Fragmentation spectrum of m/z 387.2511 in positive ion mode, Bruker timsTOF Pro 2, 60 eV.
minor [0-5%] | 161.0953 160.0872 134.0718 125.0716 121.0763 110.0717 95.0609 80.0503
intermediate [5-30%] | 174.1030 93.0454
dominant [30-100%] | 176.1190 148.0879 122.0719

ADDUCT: [M+H]+
FORMULA: C20H30N6O2
SMILES: C1(=O)NC2CN(C(=O)C(C)C)CCC2N1C1CCN(c2nccc(C)n2)CC1
